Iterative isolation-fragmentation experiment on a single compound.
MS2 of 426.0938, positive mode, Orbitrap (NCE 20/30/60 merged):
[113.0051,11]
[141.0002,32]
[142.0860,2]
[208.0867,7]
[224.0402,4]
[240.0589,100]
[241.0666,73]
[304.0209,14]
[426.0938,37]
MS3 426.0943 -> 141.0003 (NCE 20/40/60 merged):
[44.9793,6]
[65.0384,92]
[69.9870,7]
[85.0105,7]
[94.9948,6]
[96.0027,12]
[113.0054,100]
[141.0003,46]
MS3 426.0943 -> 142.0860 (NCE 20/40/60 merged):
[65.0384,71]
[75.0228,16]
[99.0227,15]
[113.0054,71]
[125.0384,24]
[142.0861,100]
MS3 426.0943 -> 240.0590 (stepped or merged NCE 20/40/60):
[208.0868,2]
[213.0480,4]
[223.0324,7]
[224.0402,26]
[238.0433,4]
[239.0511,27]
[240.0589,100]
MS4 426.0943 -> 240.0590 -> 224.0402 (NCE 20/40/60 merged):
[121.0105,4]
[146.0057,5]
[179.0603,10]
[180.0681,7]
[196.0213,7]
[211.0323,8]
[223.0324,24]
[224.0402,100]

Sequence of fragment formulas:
C21H20N3O3S2+ -(C15H15N3OS)-> C6H5O2S+
C21H20N3O3S2+ -(C8H10O3S)-> C13H10N3S+ -(H2N)-> C13H8N2S+
- Which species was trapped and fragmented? [M+H]+
- Formula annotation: C21H19N3O3S2
- Proposed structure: CCOc1ccccc1S(=O)(=O)Nc1cccc(-c2nc3cccnc3s2)c1C
